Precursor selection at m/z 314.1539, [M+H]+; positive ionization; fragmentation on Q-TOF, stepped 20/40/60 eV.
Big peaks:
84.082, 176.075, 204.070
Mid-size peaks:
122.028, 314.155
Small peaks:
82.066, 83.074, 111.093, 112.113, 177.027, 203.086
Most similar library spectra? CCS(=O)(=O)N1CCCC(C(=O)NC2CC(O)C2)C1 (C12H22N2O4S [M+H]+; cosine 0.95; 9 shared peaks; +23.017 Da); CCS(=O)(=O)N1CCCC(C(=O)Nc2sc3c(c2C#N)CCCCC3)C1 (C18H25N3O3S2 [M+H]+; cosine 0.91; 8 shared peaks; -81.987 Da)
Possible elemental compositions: C14H20F5NO (+0.4 ppm), C14H23N3O3S (+2.0 ppm), C11H21F2N3O5 (+5.4 ppm); 33 CHNOPSFCl formulas within 10 ppm
Neutral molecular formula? C14H23N3O3S
Neutral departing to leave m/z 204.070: C6H10N2
Can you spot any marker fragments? 84.082 = tetrahydropyridinium (piperidine type)
Connectivity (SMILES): CCS(=O)(=O)N1CCCC(C(=O)NCC2(C#N)CCC2)C1
